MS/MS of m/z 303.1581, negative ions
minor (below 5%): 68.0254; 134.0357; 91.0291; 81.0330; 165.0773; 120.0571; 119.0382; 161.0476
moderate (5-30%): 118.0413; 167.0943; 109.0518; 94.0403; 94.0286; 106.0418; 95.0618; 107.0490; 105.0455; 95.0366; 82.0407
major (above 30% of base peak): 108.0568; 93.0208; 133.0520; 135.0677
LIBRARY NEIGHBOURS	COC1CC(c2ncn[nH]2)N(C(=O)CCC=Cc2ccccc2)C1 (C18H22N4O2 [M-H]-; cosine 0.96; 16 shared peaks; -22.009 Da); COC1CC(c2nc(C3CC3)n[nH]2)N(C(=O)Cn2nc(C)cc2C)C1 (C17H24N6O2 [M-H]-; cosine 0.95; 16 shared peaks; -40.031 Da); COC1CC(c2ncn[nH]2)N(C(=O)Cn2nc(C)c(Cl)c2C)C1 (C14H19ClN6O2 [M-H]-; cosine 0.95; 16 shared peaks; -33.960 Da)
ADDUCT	[M-H]-
FORMULA	C14H20N6O2
GROUPS	amide; methoxy; pyrrolidine; pyrazole
SMILES	COC1CC(c2ncn[nH]2)N(C(=O)Cn2nc(C)cc2C)C1
INSTRUMENT	Bruker timsTOF Pro 2
COLLISION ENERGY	60 eV
CCS	174.8
